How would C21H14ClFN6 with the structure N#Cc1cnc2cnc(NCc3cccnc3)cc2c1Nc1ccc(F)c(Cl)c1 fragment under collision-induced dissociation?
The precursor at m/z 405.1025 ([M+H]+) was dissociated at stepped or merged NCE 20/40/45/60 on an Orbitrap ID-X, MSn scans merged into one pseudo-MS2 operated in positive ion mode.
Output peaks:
92.0494: 100 <C6H6N+>
93.0572: 91
65.0386: 65
405.1032: 35 <C21H15ClFN6+>
66.0464: 12
67.0416: 10
110.0600: 8
80.0493: 7 <C5H6N+>
312.0457: 6 <C15H8ClFN5+>
313.0535: 5
297.0349: 3 <C15H7ClFN4+>
286.0426: 3
261.1021: 3
260.0938: 3 <C15H10N5+>
82.0650: 3
